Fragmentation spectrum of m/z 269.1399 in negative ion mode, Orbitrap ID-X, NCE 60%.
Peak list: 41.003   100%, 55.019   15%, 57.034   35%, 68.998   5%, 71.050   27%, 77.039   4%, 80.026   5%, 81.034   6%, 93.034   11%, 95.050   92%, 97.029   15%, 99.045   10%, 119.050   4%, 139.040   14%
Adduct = [M-H]-
Formula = C14H22O5
Smiles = Cc1c(O)cc(CC(O)C(C)C(O)C(C)C)oc1=O
